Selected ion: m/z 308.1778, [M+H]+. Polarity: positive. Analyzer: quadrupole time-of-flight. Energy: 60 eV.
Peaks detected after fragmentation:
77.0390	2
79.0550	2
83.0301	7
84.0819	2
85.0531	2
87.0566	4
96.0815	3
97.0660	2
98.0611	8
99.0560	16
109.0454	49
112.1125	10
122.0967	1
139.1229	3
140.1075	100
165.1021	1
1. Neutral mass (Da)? 307.1696
2. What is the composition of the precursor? C16H23FN3O2+
3. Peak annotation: 140.1075 C8H14NO+, 112.1125 C7H14N+, 109.0454 C7H6F+, 99.0560 C4H7N2O+, 98.0611 C5H8NO+
4. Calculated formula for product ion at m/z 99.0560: C4H7N2O+
5. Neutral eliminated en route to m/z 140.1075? C8H9FN2O
6. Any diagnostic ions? 109.0454 = fluorobenzyl; 77.0390 = phenyl
7. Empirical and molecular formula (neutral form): C16H22FN3O2
8. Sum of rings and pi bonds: 7
9. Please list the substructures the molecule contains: lactam; urea; benzene ring; aryl fluoride
10. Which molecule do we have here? 3-[(4-fluorophenyl)methyl]-1-[2-(2-oxoazepan-1-yl)ethyl]urea
11. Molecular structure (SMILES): O=C(NCCN1CCCCCC1=O)NCc1ccc(F)cc1
